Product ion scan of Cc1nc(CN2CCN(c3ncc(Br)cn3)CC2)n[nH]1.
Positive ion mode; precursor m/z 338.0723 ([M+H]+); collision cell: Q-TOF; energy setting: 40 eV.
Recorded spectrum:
high [over 30%]: 199.9821; 225.9979; 255.0242 | mid [5 to 30%]: 82.0651; 96.0560; 139.0982; 173.9665; 211.9829; 223.9821; 240.0008 | low [up to 5%]: 156.9400; 157.9604; 172.9712; 197.9665
